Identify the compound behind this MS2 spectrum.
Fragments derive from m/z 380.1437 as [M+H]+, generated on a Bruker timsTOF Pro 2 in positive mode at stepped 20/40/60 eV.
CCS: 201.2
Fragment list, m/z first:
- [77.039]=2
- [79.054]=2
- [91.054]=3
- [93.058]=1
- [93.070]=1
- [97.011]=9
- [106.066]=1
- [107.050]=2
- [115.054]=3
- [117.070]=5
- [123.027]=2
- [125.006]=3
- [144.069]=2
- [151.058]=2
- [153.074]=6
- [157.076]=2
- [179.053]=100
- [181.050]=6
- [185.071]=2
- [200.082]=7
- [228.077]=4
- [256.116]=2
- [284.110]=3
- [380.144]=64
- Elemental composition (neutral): C21H21N3O2S
- Candidate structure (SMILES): Cc1cc(Oc2ncccn2)ccc1NC(=O)c1cc2c(s1)CCCCC2
